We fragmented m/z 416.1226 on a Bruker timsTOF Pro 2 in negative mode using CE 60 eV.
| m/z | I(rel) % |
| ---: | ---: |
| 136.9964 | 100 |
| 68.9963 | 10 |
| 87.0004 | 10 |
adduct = [M-H]-
formula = C21H18F3N3O3
smiles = COc1ccccc1C1(CNC(=O)c2cccc(-c3noc(C(F)(F)F)n3)c2)CC1
